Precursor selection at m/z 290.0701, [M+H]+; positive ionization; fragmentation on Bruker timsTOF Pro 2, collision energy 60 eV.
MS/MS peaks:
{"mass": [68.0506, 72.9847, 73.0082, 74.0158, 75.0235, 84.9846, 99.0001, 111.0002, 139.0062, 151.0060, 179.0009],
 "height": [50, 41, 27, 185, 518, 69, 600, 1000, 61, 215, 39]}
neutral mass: 289.0618
precursor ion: C14H13ClN3O2+
fragments: 151.0060 C7H4ClN2+; 111.0002 C6H4Cl+; 75.0235 C6H3+; 74.0158 C6H2+; 68.0506 C4H6N+
formula: C14H12ClN3O2
rdbe: 10
groups: benzene ring, aryl chloride
smiles: Cc1noc(C)c1Cc1nc(-c2ccccc2Cl)no1
name: 3-(2-chlorophenyl)-5-[(3,5-dimethyl-1,2-oxazol-4-yl)methyl]-1,2,4-oxadiazole
